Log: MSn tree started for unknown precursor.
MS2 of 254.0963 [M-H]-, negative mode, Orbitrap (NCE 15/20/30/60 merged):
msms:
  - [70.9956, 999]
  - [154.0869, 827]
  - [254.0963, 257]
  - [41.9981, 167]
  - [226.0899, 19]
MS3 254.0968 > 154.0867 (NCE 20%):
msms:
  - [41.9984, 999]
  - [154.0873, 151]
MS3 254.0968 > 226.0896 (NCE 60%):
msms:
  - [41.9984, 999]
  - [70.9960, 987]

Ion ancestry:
C11H16N3O2S- -(C3H4N2S)-> C8H12NO2-
C11H16N3O2S- -(N2)-> C11H16NO2S-
1. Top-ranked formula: C11H17N3O2S
2. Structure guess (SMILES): Cc1nnsc1C(=O)NCC1(O)CCCCC1
